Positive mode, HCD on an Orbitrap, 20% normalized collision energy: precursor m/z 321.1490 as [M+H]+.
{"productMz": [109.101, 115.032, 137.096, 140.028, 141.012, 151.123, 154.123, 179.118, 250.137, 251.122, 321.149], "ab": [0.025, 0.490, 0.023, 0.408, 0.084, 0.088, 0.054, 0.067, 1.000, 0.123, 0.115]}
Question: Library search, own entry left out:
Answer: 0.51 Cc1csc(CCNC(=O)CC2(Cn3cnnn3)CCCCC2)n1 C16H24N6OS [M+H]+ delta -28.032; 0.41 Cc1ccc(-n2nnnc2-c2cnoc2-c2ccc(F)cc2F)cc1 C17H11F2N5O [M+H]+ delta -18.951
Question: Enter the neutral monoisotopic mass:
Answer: 320.1419
Question: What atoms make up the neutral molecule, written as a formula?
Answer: C14H20N6OS
Question: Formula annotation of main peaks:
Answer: 251.122 C13H19N2OS+, 141.012 C5H5N2OS+, 115.032 C4H7N2S+
Question: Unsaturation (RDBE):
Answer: 8
Question: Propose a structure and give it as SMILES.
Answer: Cc1cnc(NC(=O)CC2(Cn3cnnn3)CCCCC2)s1
